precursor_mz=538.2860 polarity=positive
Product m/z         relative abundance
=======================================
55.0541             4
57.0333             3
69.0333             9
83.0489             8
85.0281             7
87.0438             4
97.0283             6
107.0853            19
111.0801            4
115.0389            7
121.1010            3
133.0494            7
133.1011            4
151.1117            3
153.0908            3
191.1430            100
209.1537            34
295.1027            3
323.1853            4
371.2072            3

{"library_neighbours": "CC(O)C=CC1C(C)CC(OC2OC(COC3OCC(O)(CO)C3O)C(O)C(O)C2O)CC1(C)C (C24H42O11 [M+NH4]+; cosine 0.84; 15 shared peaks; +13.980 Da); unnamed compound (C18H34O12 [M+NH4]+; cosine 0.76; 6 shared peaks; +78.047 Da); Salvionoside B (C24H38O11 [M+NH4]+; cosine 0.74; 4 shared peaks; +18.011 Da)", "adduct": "[M+NH4]+", "neutral_mass": "520.2520", "candidate_formulas": "C24H40O12 (+0.4 ppm), C22H36N10OS2 (+1.3 ppm), C28H38ClFN2O4 (+3.4 ppm); 140 CHNOPSFCl formulas within 5 ppm", "formula": "C24H40O12", "class": "Fatty Acyls / Fatty acyl glycosides", "np_class": "Terpenoids; Apocarotenoids; Megastigmanes", "smiles": "CC(C=CC1(O)C(C)CC(=O)CC1(C)C)OC1OC(COC2OCC(O)C(O)C2O)C(O)C(O)C1O", "reported_from": "Alangium platanifolium", "instrument": "Orbitrap ID-X", "collision_energy": "stepped or merged NCE 15/20/60"}
